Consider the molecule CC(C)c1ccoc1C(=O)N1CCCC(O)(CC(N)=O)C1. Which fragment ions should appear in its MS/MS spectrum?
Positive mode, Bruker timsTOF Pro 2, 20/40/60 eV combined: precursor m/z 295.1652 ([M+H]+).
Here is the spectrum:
Dominant, >30%:
137.0601 [C8H9O2+],277.1551 [C15H21N2O3+],260.1285 [C15H18NO3+]
Intermediate, 5-30%:
109.0290 [C6H5O2+],91.0547 [C7H7+],295.1657 [C15H23N2O4+],109.0652 [C7H9O+],232.1336 [C14H18NO2+],167.0820 [C8H11N2O2+],81.0706 [C6H9+],79.0548 [C6H7+],119.0497 [C8H7O+],77.0391 [C6H5+],96.0814 [C6H10N+],185.0925 [C8H13N2O3+]
